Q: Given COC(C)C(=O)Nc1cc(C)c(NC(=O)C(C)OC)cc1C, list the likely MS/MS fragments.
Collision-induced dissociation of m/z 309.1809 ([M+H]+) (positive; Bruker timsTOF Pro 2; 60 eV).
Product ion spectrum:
(130.0656 36)(C9H8N+)  (131.0733 38)(C9H9N+)  (132.0787 76)  (145.0770 35)(C9H9N2+)  (148.1000 61)(C9H12N2+)  (159.0922 73)(C10H11N2+)  (160.0759 29)(C10H10NO+)  (161.0715 54)(C9H9N2O+)  (173.1078 29)(C11H13N2+)  (174.0817 38)  (174.1155 53)(C11H14N2+)  (175.0892 25)  (176.0948 35)(C10H12N2O+)  (187.0870 100)(C11H11N2O+)  (200.0585 32)  (202.1099 36)  (215.0818 57)(C12H11N2O2+)
